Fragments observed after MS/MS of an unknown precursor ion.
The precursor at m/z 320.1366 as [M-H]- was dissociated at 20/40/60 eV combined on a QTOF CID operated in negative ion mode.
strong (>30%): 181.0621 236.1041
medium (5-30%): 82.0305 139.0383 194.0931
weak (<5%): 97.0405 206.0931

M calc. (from [M-H]-): 320.1366 + 1.0073 = 321.1439 Da
Mass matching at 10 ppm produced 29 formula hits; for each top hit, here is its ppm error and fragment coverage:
C14H19N5O4 +0.5 ppm, 100%
C9H20ClN9O2 +3.2 ppm, 100%
C12H18F3N5O2 +8.1 ppm, 100%
Parsimony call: C14H19N5O4 (+0.5 ppm, RDBE 8) beats C9H20ClN9O2, which covers the fragments equally but needs more heteroatom kinds.
Given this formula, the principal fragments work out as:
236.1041 C11H14N3O3-, loss of C3H4N2O
194.0931 C9H12N3O2-, loss of C5H6N2O2
181.0621 C8H9N2O3-, loss of C6H9N3O
82.0305 C4H4NO-, loss of C10H14N4O3
Suggested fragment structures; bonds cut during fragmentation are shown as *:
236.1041 *C(NC(=O)Nc1cc(C)on1)C1CCOCC1
194.0931 *NC(c1nc(C)no1)C1CCOCC1
82.0305 *c1cc(C)on1
The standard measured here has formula C14H19N5O4 and structure Cc1noc(C(NC(=O)Nc2cc(C)on2)C2CCOCC2)n1.
